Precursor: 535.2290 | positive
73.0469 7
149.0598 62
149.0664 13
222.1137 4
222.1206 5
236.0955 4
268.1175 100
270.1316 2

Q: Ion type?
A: [2M+H]+
Q: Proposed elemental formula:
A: C13H17NO5
Q: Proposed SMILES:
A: COCc1ccc(C(=O)NCC(C)(O)C(=O)O)cc1
Q: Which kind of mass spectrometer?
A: Bruker timsTOF Pro 2
Q: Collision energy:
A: 20/40/60 eV combined
Q: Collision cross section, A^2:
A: 214.8
